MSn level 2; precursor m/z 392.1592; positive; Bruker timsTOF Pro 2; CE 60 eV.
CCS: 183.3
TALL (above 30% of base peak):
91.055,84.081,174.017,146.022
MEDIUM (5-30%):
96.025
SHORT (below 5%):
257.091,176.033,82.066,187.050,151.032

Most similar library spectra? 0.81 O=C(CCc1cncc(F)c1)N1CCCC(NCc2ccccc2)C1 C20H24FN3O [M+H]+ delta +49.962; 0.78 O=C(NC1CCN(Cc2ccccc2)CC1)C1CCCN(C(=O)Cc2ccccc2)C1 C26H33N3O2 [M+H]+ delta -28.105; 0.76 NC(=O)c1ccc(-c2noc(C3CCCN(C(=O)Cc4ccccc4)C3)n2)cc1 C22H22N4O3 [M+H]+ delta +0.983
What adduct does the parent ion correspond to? [M+H]+
Monoisotopic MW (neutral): 391.1508
Formula: C20H20F3N3O2
Assigned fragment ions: 174.017 C7H3F3NO+, 91.055 C7H7+, 84.081 C5H10N+
Which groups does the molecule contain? amide; benzene ring; pyridine; piperidine; trifluoromethyl
What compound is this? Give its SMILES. O=C(NC1CCCN(C(=O)Cc2ccccc2)C1)c1cccnc1C(F)(F)F
Can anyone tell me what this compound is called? N-[1-(2-phenylacetyl)piperidin-3-yl]-2-(trifluoromethyl)pyridine-3-carboxamide
